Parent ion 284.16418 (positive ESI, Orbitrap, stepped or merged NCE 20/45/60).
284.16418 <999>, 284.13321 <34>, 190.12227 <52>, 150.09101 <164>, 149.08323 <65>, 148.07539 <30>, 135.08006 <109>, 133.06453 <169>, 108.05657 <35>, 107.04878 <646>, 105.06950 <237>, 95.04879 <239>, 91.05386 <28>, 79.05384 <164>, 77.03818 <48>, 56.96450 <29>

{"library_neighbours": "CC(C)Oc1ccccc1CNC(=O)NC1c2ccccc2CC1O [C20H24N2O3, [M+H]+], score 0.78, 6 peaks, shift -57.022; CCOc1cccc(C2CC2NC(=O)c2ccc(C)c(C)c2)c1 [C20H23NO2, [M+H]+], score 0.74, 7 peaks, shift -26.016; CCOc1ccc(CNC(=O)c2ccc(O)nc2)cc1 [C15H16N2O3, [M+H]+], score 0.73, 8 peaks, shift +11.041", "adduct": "[M+H-H2O]+", "formula": "C18H23NO3", "diagnostic_ions": "77.03818 = phenyl", "class": "Phenylpropanes", "groups": "phenol, alcohol, secondary amine, benzene ring", "smiles": "CC(COc1ccccc1)NC(C)C(O)c1ccc(O)cc1", "name": "isoxsuprine"}
